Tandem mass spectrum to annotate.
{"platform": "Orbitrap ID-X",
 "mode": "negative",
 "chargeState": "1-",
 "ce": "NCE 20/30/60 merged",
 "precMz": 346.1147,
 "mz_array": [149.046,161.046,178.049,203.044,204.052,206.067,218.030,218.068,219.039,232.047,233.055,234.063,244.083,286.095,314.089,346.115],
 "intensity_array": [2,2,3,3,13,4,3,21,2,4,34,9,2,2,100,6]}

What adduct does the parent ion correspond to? [M-H]-
Formula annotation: C15H17N5O5
Which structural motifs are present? ester, methoxy, aniline nitrogen, furan, imidazole, pyrimidine
Any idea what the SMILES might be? COC(=O)Cn1c(NCc2ccco2)nc2c1c(=O)n(C)c(=O)n2C
